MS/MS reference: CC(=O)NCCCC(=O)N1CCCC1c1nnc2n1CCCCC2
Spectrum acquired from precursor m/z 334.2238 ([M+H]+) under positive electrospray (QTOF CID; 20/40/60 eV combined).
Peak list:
|| m/z || Height (%) || Ion ||
|| 86.061 || 21 || C4H8NO+ ||
|| 96.056 || 4 || C4H6N3+ ||
|| 138.104 || 54 || C7H12N3+ ||
|| 190.135 || 9 || C11H16N3+ ||
|| 207.161 || 15 || C11H19N4+ ||
|| 334.224 || 100 || C17H28N5O2+ ||
